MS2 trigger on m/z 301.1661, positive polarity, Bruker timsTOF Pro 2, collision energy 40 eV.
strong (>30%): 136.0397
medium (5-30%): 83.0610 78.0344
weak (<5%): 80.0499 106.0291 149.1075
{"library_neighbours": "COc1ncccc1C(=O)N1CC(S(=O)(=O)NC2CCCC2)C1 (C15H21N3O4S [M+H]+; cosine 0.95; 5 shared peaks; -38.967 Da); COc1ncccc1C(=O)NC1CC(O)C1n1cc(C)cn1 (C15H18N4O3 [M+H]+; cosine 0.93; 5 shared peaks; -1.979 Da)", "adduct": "[M+H]+", "candidate_formulas": "C16H20N4O2 (+0.7 ppm), C8H24N6O4S (+2.8 ppm), C13H21FN4O3 (-3.1 ppm), C9H17FN10O (+5.8 ppm), C12H26ClFN2O3 (-9.2 ppm); 27 CHNOPSFCl formulas within 10 ppm", "formula": "C16H20N4O2", "fragments": "136.0397 C7H6NO2+; 83.0610 C4H7N2+; 80.0499 C5H6N+; 78.0344 C5H4N+", "smiles": "COc1ncccc1C(=O)N1CCCCC1c1ccnn1C"}
